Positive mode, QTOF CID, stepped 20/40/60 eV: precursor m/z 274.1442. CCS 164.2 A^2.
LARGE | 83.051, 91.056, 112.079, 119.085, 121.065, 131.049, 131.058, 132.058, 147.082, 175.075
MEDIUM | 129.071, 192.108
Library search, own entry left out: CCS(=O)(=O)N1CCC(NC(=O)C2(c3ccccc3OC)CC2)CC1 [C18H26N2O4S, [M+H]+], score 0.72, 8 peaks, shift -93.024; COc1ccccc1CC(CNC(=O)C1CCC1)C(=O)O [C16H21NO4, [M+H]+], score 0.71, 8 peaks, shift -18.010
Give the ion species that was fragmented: [M+H-H2O]+
What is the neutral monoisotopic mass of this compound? 291.1471
Which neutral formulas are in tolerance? C16H21NO4 (+1.5 ppm), C17H17N5 (-3.1 ppm), C10H22N5O3P (+5.0 ppm); 17 CHNOPSFCl formulas within 10 ppm
Provide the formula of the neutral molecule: C16H21NO4
Which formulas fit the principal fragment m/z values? 175.075 C11H11O2+; 147.082 C10H11O+; 83.051 C5H7O+
What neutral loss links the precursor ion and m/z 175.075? C5H9NO
Indicative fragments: 91.056 = benzyl/tropylium
Which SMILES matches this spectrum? COc1ccccc1CC(CNC(=O)C1CC1C)C(=O)O
Q: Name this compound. 2-[(2-methoxyphenyl)methyl]-3-[(2-methylcyclopropyl)formamido]propanoic acid
